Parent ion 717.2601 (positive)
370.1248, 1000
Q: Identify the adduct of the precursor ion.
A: [2M+Na]+
Q: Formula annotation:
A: C16H20F3NO4
Q: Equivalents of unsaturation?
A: 6
Q: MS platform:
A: Bruker timsTOF Pro 2
Q: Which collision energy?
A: 60 eV
Q: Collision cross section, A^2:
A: 263.2
